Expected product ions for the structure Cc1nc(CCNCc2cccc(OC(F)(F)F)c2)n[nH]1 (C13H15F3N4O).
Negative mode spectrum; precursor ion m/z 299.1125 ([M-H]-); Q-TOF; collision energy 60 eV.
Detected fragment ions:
strong (>30%): 96.0567 [C4H6N3-]
medium (5-30%): 84.9911 [CF3O-] 95.0491 [C6H7O-] 108.0565 [C5H6N3-]
weak (<5%): 121.0510 [C5H5N4-]
